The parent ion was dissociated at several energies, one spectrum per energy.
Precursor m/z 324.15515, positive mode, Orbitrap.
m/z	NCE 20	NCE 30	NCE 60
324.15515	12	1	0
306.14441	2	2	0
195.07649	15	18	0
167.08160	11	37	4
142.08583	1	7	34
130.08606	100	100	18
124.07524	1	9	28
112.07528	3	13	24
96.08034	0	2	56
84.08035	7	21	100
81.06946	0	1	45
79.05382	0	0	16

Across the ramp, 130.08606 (C6H12NO2+) is the base peak at the low end and 84.08035 (C5H10N+) at the high end.
{"adduct": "[M+H]+", "fragments": "195.07649 C9H11N2O3+, 167.08160 C8H11N2O2+, 142.08583 C7H12NO2+, 130.08606 C6H12NO2+, 124.07524 C7H10NO+, 112.07528 C6H10NO+, 96.08034 C6H10N+, 84.08035 C5H10N+", "formula": "C15H21N3O5", "smiles": "CC1(C(=O)O)CCN(C(=O)C2CCC3(CC2)NC(=O)NC3=O)C1"}
